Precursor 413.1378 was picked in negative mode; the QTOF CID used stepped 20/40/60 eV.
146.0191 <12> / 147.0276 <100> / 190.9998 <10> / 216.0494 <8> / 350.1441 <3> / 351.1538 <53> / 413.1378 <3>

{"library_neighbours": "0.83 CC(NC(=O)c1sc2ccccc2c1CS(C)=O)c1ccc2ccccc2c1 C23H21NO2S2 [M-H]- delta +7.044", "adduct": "[M-H]-", "candidate_formulas": "C17H28ClFO8 (-1.4 ppm), C22H26N2O2S2 (+3.6 ppm), C20H28FO4PS (+5.0 ppm), C18H26ClF3O5 (+7.2 ppm); 179 CHNOPSFCl formulas within 10 ppm", "formula": "C22H26N2O2S2", "fragments": "351.1538 C21H23N2OS-; 147.0276 C9H7S-; 146.0191 C9H6S-", "smiles": "CCN(CCNC(=O)c1sc2ccccc2c1CS(C)=O)c1ccccc1C"}
